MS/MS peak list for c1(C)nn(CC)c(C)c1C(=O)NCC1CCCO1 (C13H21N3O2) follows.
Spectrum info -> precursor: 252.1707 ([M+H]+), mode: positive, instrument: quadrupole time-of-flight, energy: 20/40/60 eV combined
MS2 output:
<pre>
ion 125.1077: 1000
ion 252.1711: 647
ion 151.0869: 479
ion 123.0556: 345
ion 97.0763: 292
ion 122.0478: 58
ion 95.0606: 39
ion 82.0289: 35
ion 109.0763: 31
ion 124.0995: 24
ion 82.0651: 23
</pre>
